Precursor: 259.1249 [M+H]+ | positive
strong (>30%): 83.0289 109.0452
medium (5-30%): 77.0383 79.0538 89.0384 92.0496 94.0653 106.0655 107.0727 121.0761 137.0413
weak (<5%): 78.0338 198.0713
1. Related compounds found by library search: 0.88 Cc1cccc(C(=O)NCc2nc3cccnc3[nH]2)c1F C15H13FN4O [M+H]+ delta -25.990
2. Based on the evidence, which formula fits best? C15H15FN2O
3. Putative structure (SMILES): Cc1ccc(CNC(=O)c2ccc(C)c(F)c2)cn1
4. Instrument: Bruker timsTOF Pro 2
5. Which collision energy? 60 eV
6. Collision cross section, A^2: 165.1
